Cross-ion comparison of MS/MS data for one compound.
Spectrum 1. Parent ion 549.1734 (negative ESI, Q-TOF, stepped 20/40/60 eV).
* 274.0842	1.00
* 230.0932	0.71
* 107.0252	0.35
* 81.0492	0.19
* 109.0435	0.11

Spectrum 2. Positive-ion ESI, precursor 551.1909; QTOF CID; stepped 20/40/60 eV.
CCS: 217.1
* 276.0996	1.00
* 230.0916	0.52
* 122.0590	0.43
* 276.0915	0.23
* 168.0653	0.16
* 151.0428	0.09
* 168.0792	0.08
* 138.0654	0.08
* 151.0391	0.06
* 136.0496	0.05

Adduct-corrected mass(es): 275.0903 from 549.1734 as [2M-H]-, 275.0918 from 551.1909 as [2M+H]+.
Formula: C13H13N3O4. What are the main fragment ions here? from the [2M+H]+ precursor, 276.0996 C13H14N3O4+. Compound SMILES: O=C(O)C1c2ccoc2CCN1C(=O)Cc1ccn[nH]1.
